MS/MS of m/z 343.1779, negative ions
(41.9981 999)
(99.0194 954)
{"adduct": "[M-H]-", "candidate_formulas": "C18H24N4O3 (+1.0 ppm), C15H28ClF3N2O (+2.8 ppm), C17H28O7 (+4.9 ppm); 22 CHNOPSFCl formulas within 5 ppm", "formula": "C18H24N4O3", "fragments": "99.0194 C3H3N2O2-; 41.9981 CNO-", "smiles": "O=C(NCCN1C(=O)CNC1=O)N1CCC(Cc2ccccc2)CC1", "instrument": "Orbitrap ID-X", "collision_energy": "NCE 60"}
